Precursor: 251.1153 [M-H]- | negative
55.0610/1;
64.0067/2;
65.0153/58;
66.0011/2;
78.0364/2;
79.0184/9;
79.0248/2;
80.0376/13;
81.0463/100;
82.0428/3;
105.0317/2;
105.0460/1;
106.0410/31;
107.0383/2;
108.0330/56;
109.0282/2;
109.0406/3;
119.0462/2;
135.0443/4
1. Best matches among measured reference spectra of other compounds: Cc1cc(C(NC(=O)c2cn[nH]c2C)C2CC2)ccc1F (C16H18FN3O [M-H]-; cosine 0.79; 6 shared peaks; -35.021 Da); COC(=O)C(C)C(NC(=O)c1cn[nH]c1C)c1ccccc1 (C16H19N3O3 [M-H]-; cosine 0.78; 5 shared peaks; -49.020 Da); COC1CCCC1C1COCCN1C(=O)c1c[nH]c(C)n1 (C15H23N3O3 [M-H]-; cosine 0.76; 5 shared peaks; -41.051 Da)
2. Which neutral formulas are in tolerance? C11H16N4O3 (+1.3 ppm), C9H18F2N4S (+2.2 ppm), C9H13FN8 (-8.5 ppm); 11 CHNOPSFCl formulas within 10 ppm
3. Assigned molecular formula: C11H16N4O3
4. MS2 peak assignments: 109.0406 C5H5N2O-, 108.0330 C5H4N2O-, 106.0410 C5H4N3-, 81.0463 C4H5N2-, 80.0376 C4H4N2-, 79.0184 C5H3O-, 65.0153 C3HN2-
5. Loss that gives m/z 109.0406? C6H10N2O2
6. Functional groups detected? amide; lactam; methoxy; pyrazole
7. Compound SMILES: C1C(=O)N(CCOC)CN1C(=O)c1cc(C)n[nH]1
8. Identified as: 3-(2-methoxyethyl)-1-(3-methyl-1H-pyrazole-5-carbonyl)imidazolidin-4-one
9. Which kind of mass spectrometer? Bruker timsTOF Pro 2
10. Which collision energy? 60 eV
11. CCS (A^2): 162.8
